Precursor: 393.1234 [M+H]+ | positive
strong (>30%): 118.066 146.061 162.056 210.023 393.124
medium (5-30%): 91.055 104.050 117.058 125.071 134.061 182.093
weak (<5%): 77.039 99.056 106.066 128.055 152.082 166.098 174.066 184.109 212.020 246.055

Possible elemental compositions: C17H17F5N2O3 (+0.5 ppm), C17H20N4O5S (+1.7 ppm), C12H15F3N8O4 (-1.8 ppm), C10H23ClF2N8S2 (+4.5 ppm), C22H17F5O (-9.8 ppm); 162 CHNOPSFCl formulas within 10 ppm
Predicted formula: C17H20N4O5S
Identify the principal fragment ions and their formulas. 210.023 C9H8NO3S+, 182.093 C8H12N3O2+, 146.061 C9H8NO+, 134.061 C8H8NO+, 118.066 C8H8N+, 117.058 C8H7N+, 104.050 C7H6N+, 91.055 C7H7+
What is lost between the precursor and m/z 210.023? C8H13N3O2
Assigned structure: CCc1nnc(C2CN(S(=O)(=O)c3ccc4c(c3)CCC(=O)N4)CCO2)o1
MS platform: Bruker timsTOF Pro 2
CE: stepped 20/40/60 eV
CCS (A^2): 193.1
